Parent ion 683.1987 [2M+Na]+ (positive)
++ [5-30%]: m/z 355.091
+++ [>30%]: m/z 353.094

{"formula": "C17H18N2O3S", "precursor_ion": "C34H36N4NaO6S2+", "instrument": "Bruker timsTOF Pro 2", "collision_energy": "60 eV", "ccs": "263.6"}
